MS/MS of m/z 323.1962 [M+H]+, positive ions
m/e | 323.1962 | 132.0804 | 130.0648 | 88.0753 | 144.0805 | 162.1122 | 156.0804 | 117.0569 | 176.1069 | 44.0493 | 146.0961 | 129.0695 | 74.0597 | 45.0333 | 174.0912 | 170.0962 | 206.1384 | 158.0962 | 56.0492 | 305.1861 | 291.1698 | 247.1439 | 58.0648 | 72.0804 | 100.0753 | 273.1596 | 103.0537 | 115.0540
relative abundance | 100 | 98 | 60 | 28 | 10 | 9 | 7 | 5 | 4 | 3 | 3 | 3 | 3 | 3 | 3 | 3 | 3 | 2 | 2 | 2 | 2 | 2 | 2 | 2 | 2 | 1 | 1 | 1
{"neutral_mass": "322.1893", "candidate_formulas": "C17H26N2O4 (-1.0 ppm), C12H27ClN6O2 (+1.6 ppm), C18H27FN2S (+3.2 ppm), C14H27FN2O5 (-4.6 ppm); 12 CHNOPSFCl formulas within 5 ppm", "formula": "C17H26N2O4", "groups": "alcohol, methoxy, tertiary amine, benzene ring, indole", "name": "1-[(2-HYDROXY-3-METHOXYPROPYL)(2-HYDROXYETHYL)AMINO]-3-(1H-INDOL-1-YL)PROPAN-2-OL", "smiles": "COCC(O)CN(CCO)CC(O)Cn1ccc2ccccc21", "instrument": "Orbitrap ID-X", "collision_energy": "merged NCE 20/30/60"}
